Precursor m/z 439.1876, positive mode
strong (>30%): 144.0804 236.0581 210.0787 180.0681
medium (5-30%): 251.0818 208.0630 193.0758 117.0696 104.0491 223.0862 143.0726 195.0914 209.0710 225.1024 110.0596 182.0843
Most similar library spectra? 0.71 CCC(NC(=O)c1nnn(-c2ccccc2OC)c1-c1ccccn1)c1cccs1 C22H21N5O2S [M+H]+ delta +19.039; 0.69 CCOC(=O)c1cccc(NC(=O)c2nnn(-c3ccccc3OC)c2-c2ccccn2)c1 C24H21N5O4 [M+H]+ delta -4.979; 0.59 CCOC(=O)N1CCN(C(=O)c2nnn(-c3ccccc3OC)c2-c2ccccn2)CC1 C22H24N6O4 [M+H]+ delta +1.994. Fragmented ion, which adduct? [M+H]+. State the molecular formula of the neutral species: C25H22N6O2. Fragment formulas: 144.0804 C10H10N+; 143.0726 C10H9N+. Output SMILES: COc1ccccc1-n1nnc(C(=O)NCCc2c[nH]c3ccccc23)c1-c1ccccn1. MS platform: Orbitrap ID-X. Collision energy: NCE 60%.
